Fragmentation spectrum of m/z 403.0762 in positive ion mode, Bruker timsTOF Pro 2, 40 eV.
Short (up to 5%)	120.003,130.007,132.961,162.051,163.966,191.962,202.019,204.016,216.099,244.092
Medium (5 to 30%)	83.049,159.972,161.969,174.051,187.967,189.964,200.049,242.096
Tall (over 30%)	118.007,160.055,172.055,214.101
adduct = [M+H]+
formula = C16H20Cl2N4O2S
smiles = CCCn1c(O)nnc1SC(C(=O)Nc1cc(Cl)ccc1Cl)C(C)C
